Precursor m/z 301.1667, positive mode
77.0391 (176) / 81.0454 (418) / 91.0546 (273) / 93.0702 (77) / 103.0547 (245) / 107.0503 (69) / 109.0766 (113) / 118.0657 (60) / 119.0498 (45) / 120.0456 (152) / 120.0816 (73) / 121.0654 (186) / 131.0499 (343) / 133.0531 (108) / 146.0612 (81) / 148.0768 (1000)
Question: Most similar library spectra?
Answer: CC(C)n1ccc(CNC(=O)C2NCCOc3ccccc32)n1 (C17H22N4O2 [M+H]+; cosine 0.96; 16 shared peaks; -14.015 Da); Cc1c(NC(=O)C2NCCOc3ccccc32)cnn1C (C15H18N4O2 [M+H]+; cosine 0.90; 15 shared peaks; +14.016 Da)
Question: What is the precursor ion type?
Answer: [M+H]+
Question: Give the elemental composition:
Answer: C16H20N4O2
Question: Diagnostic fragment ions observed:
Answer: 91.0546 = benzyl/tropylium; 77.0391 = phenyl
Question: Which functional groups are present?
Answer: amide; secondary amine; benzene ring; pyrazole
Question: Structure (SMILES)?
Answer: CCn1nccc1CNC(=O)C1NCCOc2ccccc21
Question: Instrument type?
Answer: Bruker timsTOF Pro 2
Question: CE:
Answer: 60 eV
Question: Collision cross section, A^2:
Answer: 173.0
